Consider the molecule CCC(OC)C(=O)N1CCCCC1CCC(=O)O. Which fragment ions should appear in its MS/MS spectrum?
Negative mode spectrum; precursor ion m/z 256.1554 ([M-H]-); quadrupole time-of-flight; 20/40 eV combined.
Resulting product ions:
mz,height,label
116.0714,21,C5H10NO2-
156.1035,388,C8H14NO2-
180.1398,178,C11H18NO-
212.1658,534,C12H22NO2-
256.1556,999,C13H22NO4-
CCS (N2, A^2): 163.0
